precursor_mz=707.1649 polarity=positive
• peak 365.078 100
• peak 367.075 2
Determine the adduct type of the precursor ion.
[2M+Na]+
Predicted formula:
C17H15ClN4O2
PRECURSOR_FORMULA:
C34H30Cl2N8NaO4+
MS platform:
Bruker timsTOF Pro 2
Collision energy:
20 eV
CCS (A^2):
262.6
